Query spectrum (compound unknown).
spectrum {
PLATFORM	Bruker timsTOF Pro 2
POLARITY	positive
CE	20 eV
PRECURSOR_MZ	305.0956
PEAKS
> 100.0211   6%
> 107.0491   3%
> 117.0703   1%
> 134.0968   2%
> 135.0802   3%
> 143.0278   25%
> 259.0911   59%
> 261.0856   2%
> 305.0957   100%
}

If [M+H]+ is correct, the neutral compound is 305.0956 - 1.0073 = 304.0883 Da.
Taking C15H16N2O3S from the 60 candidates at 10 ppm (+0.5 ppm error, RDBE 9).
Fragment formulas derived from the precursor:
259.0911 C14H15N2OS+, loss of formic acid (or H2O + CO) (CH2O2)
143.0278 C5H7N2OS+, loss of C10H10O2
100.0211 C4H6NS+, loss of C11H11NO3
Proposed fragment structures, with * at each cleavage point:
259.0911 *C(CC)(NC(=O)c1scnc1C)c1ccccc1
143.0278 *NC(=O)c1scnc1C
100.0211 *c1scnc1C
Which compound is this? 2-[(4-methyl-1,3-thiazol-5-yl)formamido]-2-phenylbutanoic acid, C15H16N2O3S, SMILES CCC(NC(=O)c1scnc1C)(C(=O)O)c1ccccc1.
